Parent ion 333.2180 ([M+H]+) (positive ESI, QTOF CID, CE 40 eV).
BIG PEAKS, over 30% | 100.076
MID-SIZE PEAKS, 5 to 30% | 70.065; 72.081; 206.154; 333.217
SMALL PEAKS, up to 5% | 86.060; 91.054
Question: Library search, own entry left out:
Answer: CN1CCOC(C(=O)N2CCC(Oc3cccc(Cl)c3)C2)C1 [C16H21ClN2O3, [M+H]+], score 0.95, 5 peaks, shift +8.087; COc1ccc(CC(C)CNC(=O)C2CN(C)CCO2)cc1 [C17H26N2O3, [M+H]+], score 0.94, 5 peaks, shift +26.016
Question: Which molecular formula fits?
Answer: C19H28N2O3
Question: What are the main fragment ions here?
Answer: 206.154 C13H20NO+, 100.076 C5H10NO+, 70.065 C4H8N+
Question: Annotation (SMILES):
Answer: CN1CCOC(C(=O)N2CCC(OCCCc3ccccc3)C2)C1
